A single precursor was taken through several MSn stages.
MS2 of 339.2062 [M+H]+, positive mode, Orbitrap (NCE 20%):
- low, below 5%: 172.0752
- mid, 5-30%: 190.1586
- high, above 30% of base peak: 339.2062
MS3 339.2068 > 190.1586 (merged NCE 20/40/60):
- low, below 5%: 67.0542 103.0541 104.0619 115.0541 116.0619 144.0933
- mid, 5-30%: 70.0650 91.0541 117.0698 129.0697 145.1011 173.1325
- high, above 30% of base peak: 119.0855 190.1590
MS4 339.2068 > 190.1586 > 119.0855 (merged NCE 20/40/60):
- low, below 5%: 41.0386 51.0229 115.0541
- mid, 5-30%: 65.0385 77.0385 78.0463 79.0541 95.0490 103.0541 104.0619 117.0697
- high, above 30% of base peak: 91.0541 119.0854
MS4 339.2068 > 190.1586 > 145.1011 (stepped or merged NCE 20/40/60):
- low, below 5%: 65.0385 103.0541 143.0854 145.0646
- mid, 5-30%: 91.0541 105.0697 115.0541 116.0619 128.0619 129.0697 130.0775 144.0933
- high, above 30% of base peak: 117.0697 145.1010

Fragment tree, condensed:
C21H27N2O2+ -(C8H7NO2)-> C13H20N+ -(C4H9N)-> C9H11+
C21H27N2O2+ -(C8H7NO2)-> C13H20N+ -(C2H7N)-> C11H13+
- Give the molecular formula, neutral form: C21H26N2O2
- Candidate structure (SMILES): CCc1ccc(C2CCCN(C(=O)CCc3ccc(=O)[nH]c3)C2)cc1
